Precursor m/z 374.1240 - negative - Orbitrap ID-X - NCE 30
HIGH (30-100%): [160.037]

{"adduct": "[M-H]-", "formula": "C18H16F3N5O", "rdbe": "12", "smiles": "Cn1nc(-c2cccnc2)cc1CNC(=O)Nc1ccc(C(F)(F)F)cc1"}
